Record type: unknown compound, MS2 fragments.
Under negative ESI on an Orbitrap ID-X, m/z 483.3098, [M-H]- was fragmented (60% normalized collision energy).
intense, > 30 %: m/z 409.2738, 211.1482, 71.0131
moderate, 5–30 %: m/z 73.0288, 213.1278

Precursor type [M-H]-; M(neutral) = 483.3098 + 1.0073 = 484.3171 Da.
45 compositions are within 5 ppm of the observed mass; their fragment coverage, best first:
C23H41FN6O4 -0.5 ppm, 100%
C24H45N4O4P -1.6 ppm, 100%
C26H40N6O3 +1.8 ppm, 100%
C28H46F2O2S -3.3 ppm, 100%
C30H44O5 -3.7 ppm, 100%
Coverage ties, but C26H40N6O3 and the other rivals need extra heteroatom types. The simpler C30H44O5 is right (-3.7 ppm; RDBE 9).
Peak-by-peak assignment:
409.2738 C27H37O3-, loss of C3H6O2 (methyl acetate or propionic acid)
213.1278 C15H17O-, loss of C15H26O4
211.1482 C16H19-, loss of C14H24O5
73.0288 C3H5O2-, loss of C27H38O3
71.0131 C3H3O2-, loss of C27H40O3
Portions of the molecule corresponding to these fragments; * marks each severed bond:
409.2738 *C1(C)C2=CCC3(C)C(C(CCC=C(C)C)C(=O)O)C(O)CC3(C)C2=CCC1C(=C)C
73.0288 *CCC(=O)O
71.0131 *CCC(=O)O
Top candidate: Poricoic acid B, C30H44O5, SMILES C1=C2C(=CCC3(C)C(C(CCC=C(C)C)C(=O)O)C(O)CC23C)C(C)(CCC(=O)O)C(C(=C)C)C1
Any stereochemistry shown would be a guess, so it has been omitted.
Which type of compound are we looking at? Lipids and lipid-like molecules / Prenol lipids
Reported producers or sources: Wolfiporia extensa
